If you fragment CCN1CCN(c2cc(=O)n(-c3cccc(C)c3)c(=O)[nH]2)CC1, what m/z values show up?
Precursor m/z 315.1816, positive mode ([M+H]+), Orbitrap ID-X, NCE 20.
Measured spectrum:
72.0806(3) "C4H10N+",98.0963(3) "C6H12N+",182.1287(7),208.1079(2) "C10H14N3O2+",244.1080(16) "C13H14N3O2+",270.1237(10) "C15H16N3O2+",272.1760(2),315.1814(100) "C17H23N4O2+"
